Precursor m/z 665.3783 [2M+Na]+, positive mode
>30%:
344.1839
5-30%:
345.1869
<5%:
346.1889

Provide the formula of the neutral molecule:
C18H27NO4
Formula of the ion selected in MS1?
C36H54N2NaO8+
What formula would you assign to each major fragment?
344.1839 C18H27NNaO4+
MS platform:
Bruker timsTOF Pro 2
Which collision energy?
40 eV
Collision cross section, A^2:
258.4
